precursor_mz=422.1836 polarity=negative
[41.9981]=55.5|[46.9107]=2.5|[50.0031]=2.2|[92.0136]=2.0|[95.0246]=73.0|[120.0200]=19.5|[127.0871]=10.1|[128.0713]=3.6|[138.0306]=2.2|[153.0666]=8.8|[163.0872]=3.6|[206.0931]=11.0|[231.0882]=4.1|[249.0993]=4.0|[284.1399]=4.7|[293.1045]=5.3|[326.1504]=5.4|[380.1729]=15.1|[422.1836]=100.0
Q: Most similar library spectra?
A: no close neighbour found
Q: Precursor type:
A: [M-H]-
Q: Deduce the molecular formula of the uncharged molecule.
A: C22H25N5O4
Q: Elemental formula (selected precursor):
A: C22H24N5O4-
Q: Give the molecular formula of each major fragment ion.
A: 380.1729 C20H22N5O3-; 326.1504 C18H20N3O3-; 206.0931 C10H12N3O2-; 153.0666 C7H9N2O2-; 127.0871 C6H11N2O-; 120.0200 C5H2N3O-; 95.0246 C4H3N2O-; 41.9981 CNO-
Q: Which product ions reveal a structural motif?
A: 41.9981 = cyanate
Q: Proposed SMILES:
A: CC(=O)N1CCC(NC(=O)C2CCCCN2C(=O)c2ccc(=O)[nH]n2)c2ccccc21
Q: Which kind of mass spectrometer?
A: Orbitrap ID-X
Q: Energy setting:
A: merged NCE 20/30/45/60
